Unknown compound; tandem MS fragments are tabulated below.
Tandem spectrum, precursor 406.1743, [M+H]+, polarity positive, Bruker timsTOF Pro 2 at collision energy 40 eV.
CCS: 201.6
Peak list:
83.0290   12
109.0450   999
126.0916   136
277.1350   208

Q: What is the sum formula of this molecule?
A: C21H22F3N3O2
Q: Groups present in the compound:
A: amide, urea, benzene ring, piperidine, aryl fluoride
Q: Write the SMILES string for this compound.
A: O=C(CC1CCCN(C(=O)Nc2ccc(F)c(F)c2)C1)NCc1ccc(F)cc1
